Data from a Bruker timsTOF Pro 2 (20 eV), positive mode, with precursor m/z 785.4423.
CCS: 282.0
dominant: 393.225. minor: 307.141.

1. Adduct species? [2M+H]+
2. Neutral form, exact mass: 392.2172
3. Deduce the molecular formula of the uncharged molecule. C18H28N6O4
4. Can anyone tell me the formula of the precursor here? C36H57N12O8+
5. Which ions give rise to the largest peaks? 393.225 C18H29N6O4+, 307.141 C14H19N4O4+
6. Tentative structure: C(C)N1C(=O)COC(C(=O)N(C)CC(=O)N2CCNCC2)C1c1cnn(C)c1
